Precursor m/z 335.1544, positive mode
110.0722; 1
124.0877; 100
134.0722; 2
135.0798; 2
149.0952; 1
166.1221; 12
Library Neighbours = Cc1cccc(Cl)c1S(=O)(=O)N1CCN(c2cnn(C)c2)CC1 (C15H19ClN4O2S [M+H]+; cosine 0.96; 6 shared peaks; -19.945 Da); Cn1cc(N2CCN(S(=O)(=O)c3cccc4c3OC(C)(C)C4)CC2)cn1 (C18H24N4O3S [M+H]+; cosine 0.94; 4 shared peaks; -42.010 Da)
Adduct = [M+H]+
Formula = C16H22N4O2S
Smiles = Cc1ccc(C)c(S(=O)(=O)N2CCN(c3cnn(C)c3)CC2)c1
Instrument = Bruker timsTOF Pro 2
Collision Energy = 40 eV
Ccs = 178.9
